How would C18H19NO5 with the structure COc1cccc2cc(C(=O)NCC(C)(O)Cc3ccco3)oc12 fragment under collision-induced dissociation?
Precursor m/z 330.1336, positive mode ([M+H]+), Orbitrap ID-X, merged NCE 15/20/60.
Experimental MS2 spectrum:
strong (>30%): 81.033 93.070 121.065 175.039 312.123
medium (5-30%): 91.054 95.049 119.049 204.065 244.097 248.092
weak (<5%): 53.038 77.038 103.054 117.033
